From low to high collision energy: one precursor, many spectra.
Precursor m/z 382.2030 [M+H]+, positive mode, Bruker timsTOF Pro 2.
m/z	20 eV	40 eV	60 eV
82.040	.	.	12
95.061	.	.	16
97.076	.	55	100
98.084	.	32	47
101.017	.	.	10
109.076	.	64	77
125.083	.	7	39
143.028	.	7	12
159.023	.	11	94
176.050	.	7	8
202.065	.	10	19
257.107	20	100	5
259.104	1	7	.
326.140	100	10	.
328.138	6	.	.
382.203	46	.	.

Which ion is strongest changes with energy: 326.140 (C12H20N7O2S+) at the low end, 97.076 (C5H9N2+) at the high end.
Which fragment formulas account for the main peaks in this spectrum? 326.140 C12H20N7O2S+; 257.107 C10H17N4O2S+; 202.065 C7H12N3O2S+; 143.028 C5H7N2OS+; 125.083 C5H9N4+; 109.076 C6H9N2+; 101.017 C3H5N2S+; 98.084 C5H10N2+. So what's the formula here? C16H27N7O2S. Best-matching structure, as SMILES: C1CN(S(=O)(=O)c2cn(C)c(C)n2)CCN1Cc1ncnn1C(C)(C)C.
